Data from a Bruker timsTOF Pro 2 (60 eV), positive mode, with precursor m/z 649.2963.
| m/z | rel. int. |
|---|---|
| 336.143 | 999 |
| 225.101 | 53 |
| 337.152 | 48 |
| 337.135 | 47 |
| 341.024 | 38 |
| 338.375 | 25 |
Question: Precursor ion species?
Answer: [2M+Na]+
Question: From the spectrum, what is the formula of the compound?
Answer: C16H19N5O2
Question: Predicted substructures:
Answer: amide; lactam; benzene ring
Question: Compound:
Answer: 4-ethyl-N-methyl-N-({8-oxo-5H,6H,7H,8H-[1,2,4]triazolo[4,3-a]pyrazin-3-yl}methyl)benzamide
Question: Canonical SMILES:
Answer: CCc1ccc(C(=O)N(C)Cc2nnc3n2CCNC3=O)cc1
